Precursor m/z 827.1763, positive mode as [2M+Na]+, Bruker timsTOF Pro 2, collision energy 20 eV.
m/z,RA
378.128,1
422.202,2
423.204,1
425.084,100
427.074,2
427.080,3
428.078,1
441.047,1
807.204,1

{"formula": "C17H18N6O2S2"}
